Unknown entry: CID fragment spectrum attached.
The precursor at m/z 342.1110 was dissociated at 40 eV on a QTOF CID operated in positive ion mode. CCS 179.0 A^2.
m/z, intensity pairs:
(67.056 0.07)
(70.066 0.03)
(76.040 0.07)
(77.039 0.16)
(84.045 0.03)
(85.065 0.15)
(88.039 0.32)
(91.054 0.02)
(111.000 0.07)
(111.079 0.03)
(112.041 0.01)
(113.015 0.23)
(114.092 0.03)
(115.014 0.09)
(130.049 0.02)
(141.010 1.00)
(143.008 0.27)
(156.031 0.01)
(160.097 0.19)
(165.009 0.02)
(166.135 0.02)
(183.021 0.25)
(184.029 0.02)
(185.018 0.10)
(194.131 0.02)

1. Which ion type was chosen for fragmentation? [M+H]+
2. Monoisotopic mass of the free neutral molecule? 341.1030
3. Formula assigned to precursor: C16H21ClNO5+
4. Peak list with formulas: 183.021 C9H8ClO2+; 141.010 C7H6ClO+; 88.039 C3H6NO2+
5. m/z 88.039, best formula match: C3H6NO2+
6. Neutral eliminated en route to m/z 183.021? C7H13NO3
7. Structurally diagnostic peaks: 77.039 = phenyl
8. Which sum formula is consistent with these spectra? C16H20ClNO5
9. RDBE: 7
10. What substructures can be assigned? carboxylic acid; amide; benzene ring; aryl chloride
11. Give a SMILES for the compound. O=C(O)CN(C(=O)CCOc1ccccc1Cl)C1CCOCC1
12. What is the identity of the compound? 2-[3-(2-chlorophenoxy)-N-(oxan-4-yl)propanamido]acetic acid
